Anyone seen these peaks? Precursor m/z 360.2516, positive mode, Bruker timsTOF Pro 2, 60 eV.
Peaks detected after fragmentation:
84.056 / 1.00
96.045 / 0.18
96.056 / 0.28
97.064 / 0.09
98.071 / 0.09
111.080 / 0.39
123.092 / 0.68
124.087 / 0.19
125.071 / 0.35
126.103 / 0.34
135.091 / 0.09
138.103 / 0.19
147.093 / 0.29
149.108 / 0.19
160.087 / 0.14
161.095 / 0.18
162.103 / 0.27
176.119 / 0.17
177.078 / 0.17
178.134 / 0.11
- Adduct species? [M+H]+
- What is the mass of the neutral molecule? 359.2434
- Give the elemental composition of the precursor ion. C18H30N7O+
- Which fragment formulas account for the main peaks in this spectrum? 125.071 C6H9N2O+, 123.092 C7H11N2+, 84.056 C3H6N3+
- m/z 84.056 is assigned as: C3H6N3+
- Identify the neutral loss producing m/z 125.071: C12H21N5
- Neutral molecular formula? C18H29N7O
- double_bond_equivalents: 8
- Which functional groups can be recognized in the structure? lactam, secondary amine, pyrazole
- What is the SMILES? CCCn1c(C)nnc1CNC1CC(=O)N(C)C1c1c(C)nn(C)c1C
